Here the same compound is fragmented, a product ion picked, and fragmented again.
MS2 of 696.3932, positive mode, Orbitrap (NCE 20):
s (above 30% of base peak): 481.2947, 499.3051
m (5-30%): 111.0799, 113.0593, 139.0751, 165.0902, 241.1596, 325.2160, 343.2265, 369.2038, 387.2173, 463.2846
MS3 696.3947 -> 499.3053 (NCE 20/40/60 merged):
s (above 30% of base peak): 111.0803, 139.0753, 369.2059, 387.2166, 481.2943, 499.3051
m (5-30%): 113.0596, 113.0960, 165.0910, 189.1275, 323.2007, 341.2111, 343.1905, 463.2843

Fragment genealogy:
C36H58NO12+ -(C6H15NO6)-> C30H43O6+
Which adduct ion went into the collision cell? [M+NH4]+. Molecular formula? C36H54O12. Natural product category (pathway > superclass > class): Terpenoids > Triterpenoids. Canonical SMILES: CC(C)(O)C=CC(=O)C(C)(O)C1C(O)CC2(C)C3CC=C4C(CC(OC5OC(CO)C(O)C(O)C5O)C(=O)C4(C)C)C3(C)C(=O)CC12C. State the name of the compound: arvenin III. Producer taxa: Picrorhiza kurrooa, Bryonia cretica.
